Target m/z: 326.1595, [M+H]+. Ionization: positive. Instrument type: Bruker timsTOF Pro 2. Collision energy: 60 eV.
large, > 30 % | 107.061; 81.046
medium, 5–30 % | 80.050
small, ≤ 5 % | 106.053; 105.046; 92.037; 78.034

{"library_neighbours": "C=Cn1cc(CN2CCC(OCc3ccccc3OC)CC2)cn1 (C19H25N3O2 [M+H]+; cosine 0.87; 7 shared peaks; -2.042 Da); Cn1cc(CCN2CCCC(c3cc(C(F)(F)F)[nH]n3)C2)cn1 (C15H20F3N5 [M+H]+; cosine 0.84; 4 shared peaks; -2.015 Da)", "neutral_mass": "325.1514", "formula": "C15H18F3N5", "precursor_ion": "C15H19F3N5+", "fragments": "107.061 C6H7N2+, 81.046 C4H5N2+, 80.050 C5H6N+, 78.034 C5H4N+", "rdbe": "8", "groups": "tertiary amine; piperidine; pyrazole; trifluoromethyl", "smiles": "c1(CN2CCCC(n3ccc(C(F)(F)F)n3)C2)cnn(C=C)c1"}
